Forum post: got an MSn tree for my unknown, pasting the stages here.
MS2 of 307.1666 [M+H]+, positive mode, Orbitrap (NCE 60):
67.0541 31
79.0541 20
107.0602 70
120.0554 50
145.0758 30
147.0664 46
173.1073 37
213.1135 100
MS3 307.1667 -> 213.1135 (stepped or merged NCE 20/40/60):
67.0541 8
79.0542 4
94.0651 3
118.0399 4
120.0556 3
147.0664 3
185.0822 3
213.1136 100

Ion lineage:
C17H19N6+ -(C5H6N2)-> C12H13N4+
FORMULA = C17H18N6
SMILES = n12ccnc1ccc(N1CCC3CN(c4ccccn4)CC31)n2
